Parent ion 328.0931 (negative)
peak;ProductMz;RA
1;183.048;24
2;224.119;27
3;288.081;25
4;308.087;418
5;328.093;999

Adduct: [M-H]-
Candidate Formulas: C19H20ClNS (-0.4 ppm), C14H17F2N3O2S (-1.8 ppm), C22H13F2N (-3.7 ppm); 25 CHNOPSFCl formulas within 5 ppm
Formula: C14H17F2N3O2S
Fragments: 308.087 C14H15FN3O2S-
Neutral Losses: FH (hydrogen fluoride) to 308.087
Smiles: Cc1cc(C)c(S(=O)(=O)Nc2c(C(F)F)n[nH]c2C)c(C)c1
Instrument: Orbitrap ID-X
Collision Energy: NCE 20
